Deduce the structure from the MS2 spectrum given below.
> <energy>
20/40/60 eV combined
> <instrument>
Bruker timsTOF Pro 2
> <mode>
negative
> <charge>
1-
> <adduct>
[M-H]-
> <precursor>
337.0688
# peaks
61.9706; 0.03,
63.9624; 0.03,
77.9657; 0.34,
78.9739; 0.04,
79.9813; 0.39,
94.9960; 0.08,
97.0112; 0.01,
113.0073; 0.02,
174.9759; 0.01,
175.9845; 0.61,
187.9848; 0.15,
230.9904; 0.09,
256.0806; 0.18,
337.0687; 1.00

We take [M-H]-, so the intact neutral weighs 337.0688 + 1.0073 = 338.0761 Da.
The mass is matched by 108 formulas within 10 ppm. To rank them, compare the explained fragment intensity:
C15H18N2O3S2 +0.6 ppm, 100%
C12H19FN2O4S2 -2.8 ppm, 100%
C12H16F2N2O5S +3.8 ppm, 100%
C10H13F3N6O2S -3.6 ppm, 99%
Rather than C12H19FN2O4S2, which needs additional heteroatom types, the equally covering C15H18N2O3S2 is selected (+0.6 ppm, RDBE 8).
Subformula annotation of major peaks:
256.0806 C15H14NOS-, loss of H3NO2S
230.9904 C7H7N2O3S2-, loss of C8H10
187.9848 C6H6NO2S2-, loss of C9H11NO
175.9845 C5H6NO2S2-, loss of C10H11NO
94.9960 C5H3S-, loss of C10H14N2O3S
79.9813 H2NO2S-, loss of C15H15NOS
78.9739 HNO2S-, loss of C15H16NOS
77.9657 NO2S-, loss of C15H17NOS
63.9624 O2S-, loss of C15H17N2OS
Putative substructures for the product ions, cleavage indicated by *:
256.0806 *c1ccc(CCNC(=O)Cc2ccc(C)cc2)s1
230.9904 *C(=O)NCCc1ccc(S(N)(=O)=O)s1
187.9848 *CCc1ccc(S(N)(=O)=O)s1
175.9845 *Cc1ccc(S(N)(=O)=O)s1
Hence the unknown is O=C(Cc1ccc(C)cc1)NCCc1ccc(S(N)(=O)=O)s1, corresponding to C15H18N2O3S2.
